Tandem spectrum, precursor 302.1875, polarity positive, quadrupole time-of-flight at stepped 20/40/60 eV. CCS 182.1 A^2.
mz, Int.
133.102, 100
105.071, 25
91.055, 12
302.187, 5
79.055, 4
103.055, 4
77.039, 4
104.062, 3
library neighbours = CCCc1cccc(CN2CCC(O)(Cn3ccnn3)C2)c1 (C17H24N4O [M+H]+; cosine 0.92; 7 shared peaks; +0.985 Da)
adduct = [M+H]+
neutral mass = 301.1790
formula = C17H23N3O2
fragments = 133.102 C10H13+, 105.071 C8H9+, 103.055 C8H7+, 91.055 C7H7+, 79.055 C6H7+, 77.039 C6H5+
smiles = CCCc1cccc(CN2CCN3C(=O)C(=O)NCC3C2)c1
